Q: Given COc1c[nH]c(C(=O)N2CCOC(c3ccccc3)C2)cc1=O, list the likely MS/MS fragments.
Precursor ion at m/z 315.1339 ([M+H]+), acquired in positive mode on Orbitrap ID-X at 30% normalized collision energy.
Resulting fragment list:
129.0696 → 244 (C10H9+)
142.0496 → 503
146.0961 → 617 (C10H12N+)
170.0445 → 994
195.0762 → 999 (C9H11N2O3+)
244.0965 → 140
297.1232 → 134 (C17H17N2O3+)
315.1335 → 222 (C17H19N2O4+)
